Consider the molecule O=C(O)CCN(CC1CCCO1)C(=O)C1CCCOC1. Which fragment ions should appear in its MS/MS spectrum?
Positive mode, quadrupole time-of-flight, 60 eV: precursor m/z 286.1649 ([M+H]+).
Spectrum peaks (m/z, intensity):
big peaks (> 30 %) | 67.0540 [C5H7+]; 70.0651 [C4H8N+]; 85.0648 [C5H9O+]; 96.0810 [C6H10N+]; 114.0918 [C6H12NO+]
mid-size peaks (5–30 %) | 68.0493 [C4H6N+]; 80.0503 [C5H6N+]; 81.0580 [C5H7N+]; 83.0486 [C5H7O+]; 84.0450 [C4H6NO+]; 84.0809 [C5H10N+]; 86.0595 [C4H8NO+]
Collision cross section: 161.1
